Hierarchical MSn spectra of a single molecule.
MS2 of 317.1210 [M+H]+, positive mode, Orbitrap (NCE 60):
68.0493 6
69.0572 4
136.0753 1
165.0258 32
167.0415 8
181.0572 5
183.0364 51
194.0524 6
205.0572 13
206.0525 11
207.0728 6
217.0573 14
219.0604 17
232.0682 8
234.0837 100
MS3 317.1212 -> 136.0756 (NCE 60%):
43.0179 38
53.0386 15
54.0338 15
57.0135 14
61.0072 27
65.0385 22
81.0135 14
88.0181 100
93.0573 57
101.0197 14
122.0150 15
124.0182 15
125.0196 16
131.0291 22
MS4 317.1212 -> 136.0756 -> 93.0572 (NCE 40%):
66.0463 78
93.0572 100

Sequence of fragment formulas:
C16H15F2N4O+ -(C8H5F2N3)-> C8H10NO+ -(C2H3O)-> C6H7N+
FORMULA: C16H14F2N4O
SMILES: Cc1cc(C2CCCN2c2cnc3cc(F)c(F)cc3n2)no1
